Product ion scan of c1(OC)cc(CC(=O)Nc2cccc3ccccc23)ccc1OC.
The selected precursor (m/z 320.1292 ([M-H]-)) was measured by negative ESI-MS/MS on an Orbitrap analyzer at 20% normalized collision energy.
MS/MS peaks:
strong (>30%): 136.052 320.129
medium (5-30%): 100.003
weak (<5%): 44.998 151.076 177.055
